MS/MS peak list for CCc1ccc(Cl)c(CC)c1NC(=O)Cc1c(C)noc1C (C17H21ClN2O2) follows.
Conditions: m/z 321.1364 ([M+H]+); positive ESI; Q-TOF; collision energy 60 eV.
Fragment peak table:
mass|I|assignment
119.073|1.00|C8H9N+
177.034|0.92|
132.081|0.66|C9H10N+
117.058|0.52|C8H7N+
103.054|0.48|C8H7+
192.058|0.45|C11H11ClN+
118.065|0.45|C8H8N+
153.035|0.40|
91.055|0.37|C7H7+
130.065|0.36|C9H8N+
142.066|0.34|
164.027|0.29|C9H7ClN+
131.073|0.28|C9H9N+
154.042|0.26|C8H9ClN+
77.039|0.24|C6H5+
